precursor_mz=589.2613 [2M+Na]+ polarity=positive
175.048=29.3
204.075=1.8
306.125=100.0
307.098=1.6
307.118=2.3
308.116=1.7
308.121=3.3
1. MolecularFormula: C13H21N3O2S
2. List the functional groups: urea, thioether
3. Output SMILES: CC(C)c1cc(NC(=O)N2CCSC(C)(C)C2)no1
4. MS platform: Bruker timsTOF Pro 2
5. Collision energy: 60 eV
6. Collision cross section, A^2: 254.8
